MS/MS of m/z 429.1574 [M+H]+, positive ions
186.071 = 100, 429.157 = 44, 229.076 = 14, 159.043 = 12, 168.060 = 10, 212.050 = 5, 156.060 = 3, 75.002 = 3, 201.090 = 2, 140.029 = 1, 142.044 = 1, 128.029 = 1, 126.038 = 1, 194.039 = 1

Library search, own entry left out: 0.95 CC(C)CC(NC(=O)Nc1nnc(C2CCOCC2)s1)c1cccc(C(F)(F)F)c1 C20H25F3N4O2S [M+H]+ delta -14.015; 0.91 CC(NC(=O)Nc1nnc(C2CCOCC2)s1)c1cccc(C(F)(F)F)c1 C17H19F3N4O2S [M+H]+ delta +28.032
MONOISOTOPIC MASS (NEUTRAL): 428.1494
Possible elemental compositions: C19H23F3N4O2S (+1.7 ppm), C24H20F4N2O (-2.5 ppm), C14H24ClF3N8S (+3.7 ppm), C15H26ClFN4O7 (+6.3 ppm), C22H20N8S (-7.1 ppm); 205 CHNOPSFCl formulas within 10 ppm
What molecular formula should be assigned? C19H23F3N4O2S
What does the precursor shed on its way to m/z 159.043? C11H18N4O2S
Annotated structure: CCCC(NC(=O)Nc1nnc(C2CCOCC2)s1)c1cccc(C(F)(F)F)c1
MS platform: Bruker timsTOF Pro 2
Energy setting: 20/40/60 eV combined
CCS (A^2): 204.4
